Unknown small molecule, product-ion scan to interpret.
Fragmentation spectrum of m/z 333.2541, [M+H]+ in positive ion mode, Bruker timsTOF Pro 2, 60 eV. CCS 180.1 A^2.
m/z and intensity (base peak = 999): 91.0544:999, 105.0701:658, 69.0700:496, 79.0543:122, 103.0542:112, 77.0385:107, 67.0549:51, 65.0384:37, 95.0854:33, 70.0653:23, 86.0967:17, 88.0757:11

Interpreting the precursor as [M+H]+ gives M = 333.2541 - 1.0073, i.e. 332.2468 Da.
formula_candidates=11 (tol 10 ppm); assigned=C20H32N2O2; error=+1.3 ppm; rdbe=6
The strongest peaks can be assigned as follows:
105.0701 C8H9+, loss of C12H24N2O2
103.0542 C8H7+, loss of C12H26N2O2
91.0544 C7H7+, loss of C13H26N2O2; benzyl/tropylium
79.0543 C6H7+, loss of C14H26N2O2
77.0385 C6H5+, loss of C14H28N2O2; phenyl
69.0700 C5H9+, loss of C15H24N2O2
67.0549 C5H7+, loss of C15H26N2O2
Product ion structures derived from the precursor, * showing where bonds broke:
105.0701 *C(*)Cc1ccccc1
103.0542 *C(*)Cc1ccccc1
91.0544 *Cc1ccccc1
79.0543 *c1ccccc1
Best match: CC1CC(NC(=O)NC(Cc2ccccc2)C(C)(C)C)CC(C)O1 [C20H32N2O2]
